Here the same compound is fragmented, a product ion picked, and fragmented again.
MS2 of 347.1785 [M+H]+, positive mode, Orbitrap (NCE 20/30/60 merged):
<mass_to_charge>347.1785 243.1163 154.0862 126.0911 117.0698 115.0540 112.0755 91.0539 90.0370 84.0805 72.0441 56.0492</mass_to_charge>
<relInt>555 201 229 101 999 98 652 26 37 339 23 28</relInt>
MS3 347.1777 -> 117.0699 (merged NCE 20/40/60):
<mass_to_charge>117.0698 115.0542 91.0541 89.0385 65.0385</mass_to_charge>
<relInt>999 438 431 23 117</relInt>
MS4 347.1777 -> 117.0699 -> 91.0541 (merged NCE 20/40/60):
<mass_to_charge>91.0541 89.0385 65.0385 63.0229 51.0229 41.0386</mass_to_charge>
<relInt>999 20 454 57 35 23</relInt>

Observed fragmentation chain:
C19H27N2O2S+ -(C10H18N2O2S)-> C9H9+ -(C2H2)-> C7H7+
Chemical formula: C19H26N2O2S. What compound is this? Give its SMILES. C1CN(C(=O)C2CCN(C(C)=O)CC2)CCSC1c1ccccc1.
